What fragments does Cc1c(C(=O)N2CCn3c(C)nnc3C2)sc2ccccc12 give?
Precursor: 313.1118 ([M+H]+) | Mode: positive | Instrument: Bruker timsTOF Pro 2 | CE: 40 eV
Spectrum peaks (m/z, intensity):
m/z 137.0822 (I=6) C6H9N4+
m/z 147.0266 (I=15) C9H7S+
m/z 165.0778 (I=2) C7H9N4O+
m/z 175.0217 (I=100) C10H7OS+
m/z 177.0188 (I=6)
m/z 313.1123 (I=3) C16H17N4OS+
